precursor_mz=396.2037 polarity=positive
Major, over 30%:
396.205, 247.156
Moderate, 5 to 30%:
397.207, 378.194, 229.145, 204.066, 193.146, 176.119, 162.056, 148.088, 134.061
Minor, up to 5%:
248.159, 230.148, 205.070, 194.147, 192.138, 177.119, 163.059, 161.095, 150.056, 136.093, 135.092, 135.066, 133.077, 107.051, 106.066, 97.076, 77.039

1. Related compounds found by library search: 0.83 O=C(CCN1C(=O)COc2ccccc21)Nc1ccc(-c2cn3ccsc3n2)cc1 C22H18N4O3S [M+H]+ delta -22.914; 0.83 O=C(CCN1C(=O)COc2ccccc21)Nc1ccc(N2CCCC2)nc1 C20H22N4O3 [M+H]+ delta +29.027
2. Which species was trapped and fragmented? [M+H]+
3. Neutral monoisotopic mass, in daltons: 395.1957
4. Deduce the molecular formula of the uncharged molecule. C21H25N5O3
5. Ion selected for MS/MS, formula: C21H26N5O3+
6. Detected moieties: amide, lactam, tertiary amine, benzene ring, pyridine, piperazine
7. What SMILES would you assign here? CN1CCN(c2ccc(NC(=O)CCN3C(=O)COc4ccccc43)nc2)CC1
8. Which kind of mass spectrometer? Bruker timsTOF Pro 2
9. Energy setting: stepped 20/40/60 eV
10. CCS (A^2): 201.2
